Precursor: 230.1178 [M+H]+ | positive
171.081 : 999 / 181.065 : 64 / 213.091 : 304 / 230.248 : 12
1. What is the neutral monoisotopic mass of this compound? 229.1103
2. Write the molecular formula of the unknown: C14H15NO2
3. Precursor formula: C14H16NO2+
4. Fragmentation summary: 213.091 C14H13O2+, 181.065 C13H9O+, 171.081 C12H11O+
5. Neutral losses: H3N (ammonia) to 213.091
6. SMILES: COC(=O)CC(N)c1cccc2ccccc12
7. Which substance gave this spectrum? Methyl (3R)-3-amino-3-(naphthalen-1-yl)propanoate
8. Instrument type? Orbitrap ID-X
9. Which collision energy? NCE 15
